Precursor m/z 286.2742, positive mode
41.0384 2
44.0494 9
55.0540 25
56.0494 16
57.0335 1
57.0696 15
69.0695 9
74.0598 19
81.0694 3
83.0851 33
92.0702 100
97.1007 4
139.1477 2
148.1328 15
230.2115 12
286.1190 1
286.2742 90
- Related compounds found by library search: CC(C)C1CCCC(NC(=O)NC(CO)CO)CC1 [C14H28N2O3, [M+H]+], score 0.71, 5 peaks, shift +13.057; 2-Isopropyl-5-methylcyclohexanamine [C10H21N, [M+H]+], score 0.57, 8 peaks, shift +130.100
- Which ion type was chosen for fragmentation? [M+H]+
- Formula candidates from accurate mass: C17H35NO2 (+0.5 ppm)
- Molecular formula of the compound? C17H35NO2
- Which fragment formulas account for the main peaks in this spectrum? 230.2115 C13H28NO2+, 148.1328 C7H18NO2+, 92.0702 C3H10NO2+, 83.0851 C6H11+, 74.0598 C3H8NO+, 57.0696 C4H9+, 56.0494 C3H6N+, 55.0540 C4H7+
- Signature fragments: 57.0696 = butyl cation
- Tentative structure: CC1CCC(C(C)C)C(OCC(O)CNC(C)(C)C)C1
- MS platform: Orbitrap ID-X, MSn scans merged into one pseudo-MS2
- Which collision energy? stepped or merged NCE 20/30/40/60
